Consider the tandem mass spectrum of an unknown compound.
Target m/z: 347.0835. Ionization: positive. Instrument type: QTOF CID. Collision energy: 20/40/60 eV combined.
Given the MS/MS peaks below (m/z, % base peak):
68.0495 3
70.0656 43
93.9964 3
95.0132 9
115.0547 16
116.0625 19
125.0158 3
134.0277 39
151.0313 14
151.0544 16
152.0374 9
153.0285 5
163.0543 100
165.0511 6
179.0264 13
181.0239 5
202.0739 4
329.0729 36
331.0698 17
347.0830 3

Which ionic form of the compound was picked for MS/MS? [M+H]+. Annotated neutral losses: H2O (water) to 329.0729. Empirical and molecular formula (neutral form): C14H19ClN2O4S. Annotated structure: O=C(O)C(CNS(=O)(=O)N1CCCC1)Cc1ccc(Cl)cc1.
